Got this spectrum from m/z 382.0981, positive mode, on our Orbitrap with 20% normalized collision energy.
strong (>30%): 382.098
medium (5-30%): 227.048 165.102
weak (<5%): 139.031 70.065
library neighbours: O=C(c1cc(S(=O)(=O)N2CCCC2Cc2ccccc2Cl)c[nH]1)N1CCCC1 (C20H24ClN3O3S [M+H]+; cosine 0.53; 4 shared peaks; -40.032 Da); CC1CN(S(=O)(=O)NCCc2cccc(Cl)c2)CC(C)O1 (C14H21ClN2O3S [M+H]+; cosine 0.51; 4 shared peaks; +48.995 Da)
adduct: [M+H]+
formula: C17H20ClN3O3S
fragments: 227.048 C9H11N2O3S+; 165.102 C9H13N2O+
smiles: CN1CCCn2cc(S(=O)(=O)NCCc3ccc(Cl)cc3)cc2C1=O
name: N-[2-(4-CHLOROPHENYL)ETHYL]-2-METHYL-1-OXO-1H,2H,3H,4H,5H-PYRROLO[1,2-A][1,4]DIAZEPINE-8-SULFONAMIDE
